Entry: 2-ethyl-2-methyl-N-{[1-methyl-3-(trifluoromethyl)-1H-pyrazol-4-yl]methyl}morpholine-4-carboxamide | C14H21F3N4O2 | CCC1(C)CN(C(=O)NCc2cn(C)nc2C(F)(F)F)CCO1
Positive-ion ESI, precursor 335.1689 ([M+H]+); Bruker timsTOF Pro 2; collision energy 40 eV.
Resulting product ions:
69.070 (10.1) (C5H9+)
70.028 (3.0) (C3H4NO+)
70.065 (5.6) (C4H8N+)
74.060 (7.6) (C3H8NO+)
85.088 (5.1) (C5H11N+)
86.096 (4.9) (C5H12N+)
112.112 (9.7) (C7H14N+)
128.107 (3.1) (C7H14NO+)
130.123 (76.8) (C7H16NO+)
140.062 (5.9) (C6H7FN3+)
156.103 (4.3) (C8H14NO2+)
163.048 (100.0) (C6H6F3N2+)
Ion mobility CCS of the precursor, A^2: 173.0
